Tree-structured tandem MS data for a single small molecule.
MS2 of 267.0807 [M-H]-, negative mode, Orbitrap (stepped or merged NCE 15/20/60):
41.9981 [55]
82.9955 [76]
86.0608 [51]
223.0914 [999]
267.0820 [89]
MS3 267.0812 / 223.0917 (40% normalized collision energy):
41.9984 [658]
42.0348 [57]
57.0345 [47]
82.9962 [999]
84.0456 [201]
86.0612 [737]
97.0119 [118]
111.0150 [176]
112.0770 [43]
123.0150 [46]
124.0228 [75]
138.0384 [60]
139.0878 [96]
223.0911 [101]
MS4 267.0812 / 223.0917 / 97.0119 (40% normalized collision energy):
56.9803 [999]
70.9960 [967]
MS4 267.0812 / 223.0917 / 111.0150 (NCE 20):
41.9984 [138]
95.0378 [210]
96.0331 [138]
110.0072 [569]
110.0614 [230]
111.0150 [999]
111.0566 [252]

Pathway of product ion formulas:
C12H15N2O3S-, minus CO2 gives C11H15N2OS-, minus C6H10N2O gives C5H5S-
C12H15N2O3S-, minus CO2 gives C11H15N2OS-, minus C6H10NO gives C5H5NS-
1. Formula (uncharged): C12H16N2O3S
2. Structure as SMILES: CC1(C)C(=O)NCCN1Cc1ccsc1C(=O)O
3. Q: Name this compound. 3-[(2,2-dimethyl-3-oxopiperazin-1-yl)methyl]thiophene-2-carboxylic acid
